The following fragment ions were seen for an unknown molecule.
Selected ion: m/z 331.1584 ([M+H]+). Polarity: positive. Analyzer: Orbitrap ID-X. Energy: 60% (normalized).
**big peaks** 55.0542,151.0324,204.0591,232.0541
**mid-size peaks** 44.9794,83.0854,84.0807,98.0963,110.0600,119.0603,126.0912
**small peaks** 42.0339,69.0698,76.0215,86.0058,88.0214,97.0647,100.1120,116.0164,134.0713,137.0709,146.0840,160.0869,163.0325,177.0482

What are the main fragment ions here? 204.0591 C10H10N3S+; 151.0324 C7H7N2S+; 55.0542 C4H7+
The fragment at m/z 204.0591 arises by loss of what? C7H13NO
Do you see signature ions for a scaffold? 84.0807 = tetrahydropyridinium (piperidine type)
What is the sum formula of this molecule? C17H22N4OS
Contained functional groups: amide, aniline nitrogen, pyridine, piperidine, thiazole
What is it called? 4-METHYL-N-[4-METHYL-5-(4-METHYLPIPERIDINE-1-CARBONYL)-1,3-THIAZOL-2-YL]PYRIDIN-2-AMINE
Report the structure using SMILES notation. C1CN(C(=O)c2sc(Nc3cc(C)ccn3)nc2C)CCC1C
